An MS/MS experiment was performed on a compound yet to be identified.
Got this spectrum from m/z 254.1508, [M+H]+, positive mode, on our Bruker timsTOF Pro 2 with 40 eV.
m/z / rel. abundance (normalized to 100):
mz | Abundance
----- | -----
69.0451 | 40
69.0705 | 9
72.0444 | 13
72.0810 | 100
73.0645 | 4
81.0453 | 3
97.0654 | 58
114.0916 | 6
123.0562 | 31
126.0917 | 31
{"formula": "C12H19N3O3", "smiles": "CCCC(CC(=O)O)NC(=O)CCn1cccn1", "name": "(3R)-3-[3-(1H-pyrazol-1-yl)propanamido]hexanoic acid"}
